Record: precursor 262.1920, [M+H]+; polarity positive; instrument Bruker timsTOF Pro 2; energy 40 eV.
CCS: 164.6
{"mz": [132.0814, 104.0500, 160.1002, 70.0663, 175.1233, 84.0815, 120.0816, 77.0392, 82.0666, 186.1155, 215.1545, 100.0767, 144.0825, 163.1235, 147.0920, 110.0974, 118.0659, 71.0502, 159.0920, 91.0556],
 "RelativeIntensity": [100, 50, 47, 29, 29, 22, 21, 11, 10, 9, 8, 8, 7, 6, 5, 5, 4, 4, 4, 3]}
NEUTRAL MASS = 261.1841
FORMULA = C15H23N3O
FRAGMENTS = 175.1233 C11H15N2+, 160.1002 C10H12N2+, 132.0814 C9H10N+, 104.0500 C7H6N+, 70.0663 C4H8N+
SMILES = OC1(CN2CCN(c3ccccc3)CC2)CCNC1
